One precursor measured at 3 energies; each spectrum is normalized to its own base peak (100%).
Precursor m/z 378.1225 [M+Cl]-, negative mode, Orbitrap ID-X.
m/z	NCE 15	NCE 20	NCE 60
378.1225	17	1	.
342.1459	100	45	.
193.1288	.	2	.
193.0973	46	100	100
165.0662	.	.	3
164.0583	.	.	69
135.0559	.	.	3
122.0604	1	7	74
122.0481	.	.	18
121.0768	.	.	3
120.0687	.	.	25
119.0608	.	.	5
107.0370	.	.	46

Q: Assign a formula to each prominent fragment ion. 342.1459 C18H20N3O4-; 122.0604 C7H8NO-; 120.0687 C7H8N2-. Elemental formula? C18H21N3O4. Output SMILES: O=C(OCC)c1cc(NC(=O)Nc2cccc(OC)c2)c(C)nc1C.
